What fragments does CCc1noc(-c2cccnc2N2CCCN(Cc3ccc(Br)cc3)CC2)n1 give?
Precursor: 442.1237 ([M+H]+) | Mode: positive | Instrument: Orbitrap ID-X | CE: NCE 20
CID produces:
[442.1234, 1000]; [231.1241, 128];
[226.0227, 115]; [217.1084, 33];
[168.9651, 42]; [161.0708, 28]
